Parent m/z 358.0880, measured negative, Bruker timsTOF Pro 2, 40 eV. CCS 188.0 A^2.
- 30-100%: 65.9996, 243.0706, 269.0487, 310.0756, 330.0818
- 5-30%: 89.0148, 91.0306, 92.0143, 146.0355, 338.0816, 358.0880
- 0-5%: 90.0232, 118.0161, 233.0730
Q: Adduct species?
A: [M-H]-
Q: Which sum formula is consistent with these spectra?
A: C17H15ClFN5O
Q: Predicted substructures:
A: amide; benzene ring; pyridine; piperidine; aryl chloride
Q: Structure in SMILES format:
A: O=C(c1ccc2[nH]nnc2n1)N1CCC(F)(c2cccc(Cl)c2)CC1
Q: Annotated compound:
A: 4-(3-chlorophenyl)-4-fluoro-1-{1H-[1,2,3]triazolo[4,5-b]pyridine-5-carbonyl}piperidine
